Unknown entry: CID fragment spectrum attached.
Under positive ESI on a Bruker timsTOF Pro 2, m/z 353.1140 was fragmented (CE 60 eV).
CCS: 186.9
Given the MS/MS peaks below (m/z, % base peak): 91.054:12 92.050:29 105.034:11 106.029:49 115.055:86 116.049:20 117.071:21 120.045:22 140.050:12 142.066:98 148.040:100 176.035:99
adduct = [M+H]+
formula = C19H16N2O5
smiles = N1C(=O)COc2ccc(C(=O)N3CCc4ccc(C(=O)O)cc4C3)cc21
